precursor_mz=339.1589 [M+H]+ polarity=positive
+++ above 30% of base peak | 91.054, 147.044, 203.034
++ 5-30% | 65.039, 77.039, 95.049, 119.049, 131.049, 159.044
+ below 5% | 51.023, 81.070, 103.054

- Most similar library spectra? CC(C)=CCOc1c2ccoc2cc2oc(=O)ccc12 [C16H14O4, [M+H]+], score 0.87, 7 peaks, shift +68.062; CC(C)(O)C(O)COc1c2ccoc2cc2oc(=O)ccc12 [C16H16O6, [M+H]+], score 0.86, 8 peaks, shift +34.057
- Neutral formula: C21H22O4
- What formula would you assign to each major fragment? 203.034 C11H7O4+; 159.044 C10H7O2+; 65.039 C5H5+
- Compound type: Terpene lactones
- Compound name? Bergamottin
- Tentative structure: CC(C)=CCCC(C)=CCOc1c2ccoc2cc2oc(=O)ccc12
- From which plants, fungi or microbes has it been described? Tetradium daniellii, Glehnia littoralis, Citrus hystrix, Hansenia weberbaueriana and others
- Which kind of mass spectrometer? Orbitrap ID-X, MSn scans merged into one pseudo-MS2
- Collision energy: stepped or merged NCE 20/30/40/60
